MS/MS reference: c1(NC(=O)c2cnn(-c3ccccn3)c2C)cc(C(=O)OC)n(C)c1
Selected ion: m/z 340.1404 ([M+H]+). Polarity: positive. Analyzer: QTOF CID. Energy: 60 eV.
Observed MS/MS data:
(78.0337 100)
(105.0450 4)
(117.0575 3)
(130.0643 3)
(131.0604 10)
(145.0400 24)
(158.0711 4)
(186.0666 29)
